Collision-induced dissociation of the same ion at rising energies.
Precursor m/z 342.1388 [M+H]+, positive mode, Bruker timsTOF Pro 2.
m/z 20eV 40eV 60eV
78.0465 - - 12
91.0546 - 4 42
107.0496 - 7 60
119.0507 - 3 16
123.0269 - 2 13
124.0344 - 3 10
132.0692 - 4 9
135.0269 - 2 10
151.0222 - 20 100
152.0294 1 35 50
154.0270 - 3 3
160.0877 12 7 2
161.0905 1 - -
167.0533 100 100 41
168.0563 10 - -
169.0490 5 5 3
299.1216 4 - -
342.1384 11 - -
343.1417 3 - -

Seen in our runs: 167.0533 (C9H11OS+) tops the low-energy scan, 151.0222 (C8H7OS+) tops the high-energy scan.
- Which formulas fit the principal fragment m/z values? 167.0533 C9H11OS+, 151.0222 C8H7OS+, 135.0269 C8H7S+, 124.0344 C7H8S+, 123.0269 C7H7S+, 119.0507 C8H7O+, 107.0496 C7H7O+, 91.0546 C7H7+
- What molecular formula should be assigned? C17H19N5OS
- Please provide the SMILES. N(Cc1ccc(SC)c(OC)c1)c1cccc(-n2nnnc2C)c1
- Which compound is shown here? N-{[3-methoxy-4-(methylsulfanyl)phenyl]methyl}-3-(5-methyl-1H-1,2,3,4-tetrazol-1-yl)aniline
